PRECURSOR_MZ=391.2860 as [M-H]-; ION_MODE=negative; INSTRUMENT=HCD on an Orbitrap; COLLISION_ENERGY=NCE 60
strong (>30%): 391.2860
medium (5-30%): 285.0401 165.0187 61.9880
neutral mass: 392.2927
formula: C24H40O4
class: Bile acids, alcohols and derivatives
smiles: CC(CCC(=O)O)C1CCC2C3C(O)CC4CC(O)CCC4(C)C3CCC12C
reported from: Homo sapiens
